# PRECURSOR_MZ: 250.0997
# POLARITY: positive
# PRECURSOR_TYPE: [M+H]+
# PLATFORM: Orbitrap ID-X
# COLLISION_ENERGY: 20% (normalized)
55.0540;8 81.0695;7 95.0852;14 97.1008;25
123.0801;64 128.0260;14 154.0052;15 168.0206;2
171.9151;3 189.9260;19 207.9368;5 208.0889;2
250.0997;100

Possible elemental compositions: C14H16ClNO (+1.5 ppm), C13H16NO2P (+2.2 ppm), C6H14F3N3O4 (-4.9 ppm); 9 CHNOPSFCl formulas within 5 ppm. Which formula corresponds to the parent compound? C14H16ClNO.
